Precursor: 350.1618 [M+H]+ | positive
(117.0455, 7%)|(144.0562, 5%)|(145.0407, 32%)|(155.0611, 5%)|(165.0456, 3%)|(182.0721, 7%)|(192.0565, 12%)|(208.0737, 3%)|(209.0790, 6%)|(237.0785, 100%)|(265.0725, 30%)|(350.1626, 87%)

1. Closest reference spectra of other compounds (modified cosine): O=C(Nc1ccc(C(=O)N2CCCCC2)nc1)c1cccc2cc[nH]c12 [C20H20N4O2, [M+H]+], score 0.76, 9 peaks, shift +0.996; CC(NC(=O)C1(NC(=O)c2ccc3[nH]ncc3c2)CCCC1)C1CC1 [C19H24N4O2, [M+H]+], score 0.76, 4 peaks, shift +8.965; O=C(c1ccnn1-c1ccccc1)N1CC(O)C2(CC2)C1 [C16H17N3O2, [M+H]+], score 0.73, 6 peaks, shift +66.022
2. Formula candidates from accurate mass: C19H19N5O2 (+1.9 ppm), C13H26F3NO4S (+3.0 ppm), C10H25ClFN5O5 (+4.9 ppm), C12H24N5O5P (+8.6 ppm), C13H23F4NO5 (+9.4 ppm); 55 CHNOPSFCl formulas within 10 ppm
3. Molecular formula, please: C19H19N5O2
4. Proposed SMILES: O=C(Nc1ccc(C(=O)N2CCCCC2)nc1)c1cccc2cn[nH]c12
5. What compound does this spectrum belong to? N-[6-(piperidine-1-carbonyl)pyridin-3-yl]-1H-indazole-7-carboxamide
6. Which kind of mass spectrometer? Bruker timsTOF Pro 2
7. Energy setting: stepped 20/40/60 eV
8. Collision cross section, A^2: 189.0
